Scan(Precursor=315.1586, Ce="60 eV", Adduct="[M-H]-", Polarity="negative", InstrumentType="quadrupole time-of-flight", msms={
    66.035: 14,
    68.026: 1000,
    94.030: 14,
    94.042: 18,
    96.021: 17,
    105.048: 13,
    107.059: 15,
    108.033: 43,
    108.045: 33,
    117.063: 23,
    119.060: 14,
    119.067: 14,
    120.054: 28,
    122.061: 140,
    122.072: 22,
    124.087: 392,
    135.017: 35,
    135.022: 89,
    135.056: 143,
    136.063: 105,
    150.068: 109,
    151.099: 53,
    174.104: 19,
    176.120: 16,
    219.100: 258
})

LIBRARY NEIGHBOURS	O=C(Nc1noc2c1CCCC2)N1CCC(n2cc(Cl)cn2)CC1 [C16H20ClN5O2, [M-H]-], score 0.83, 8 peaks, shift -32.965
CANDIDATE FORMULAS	C15H20N6O2 (+3.5 ppm), C19H24O4 (-5.0 ppm), C11H26ClFN4O3 (-5.9 ppm), C12H26F2N2O3S (+8.4 ppm), C20H20N4 (-9.2 ppm); 31 CHNOPSFCl formulas within 10 ppm
FORMULA	C15H20N6O2
PRECURSOR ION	C15H19N6O2-
GROUPS	urea, piperidine
SMILES	O=C(Nc1noc2c1CCCC2)N1CCC(n2cncn2)CC1
NAME	N-(4,5,6,7-tetrahydro-1,2-benzoxazol-3-yl)-4-(1H-1,2,4-triazol-1-yl)piperidine-1-carboxamide
